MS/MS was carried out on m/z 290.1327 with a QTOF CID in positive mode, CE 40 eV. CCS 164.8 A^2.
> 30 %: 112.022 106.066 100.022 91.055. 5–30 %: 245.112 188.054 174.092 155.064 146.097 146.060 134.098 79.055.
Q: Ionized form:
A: [M+H]+
Q: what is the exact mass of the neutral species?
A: 289.1249
Q: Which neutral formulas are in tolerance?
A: C15H19N3OS (+1.9 ppm), C10H14F3N7 (-3.0 ppm), C20H16FN (-4.3 ppm); 27 CHNOPSFCl formulas within 10 ppm
Q: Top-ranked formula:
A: C15H19N3OS
Q: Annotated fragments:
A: 112.022 C5H6NS+; 106.066 C7H8N+; 100.022 C4H6NS+
Q: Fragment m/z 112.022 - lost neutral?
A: C10H14N2O
Q: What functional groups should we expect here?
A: amide; primary amine; benzene ring; thiazole
Q: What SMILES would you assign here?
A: CCN(CCc1nccs1)C(=O)C(N)c1ccccc1
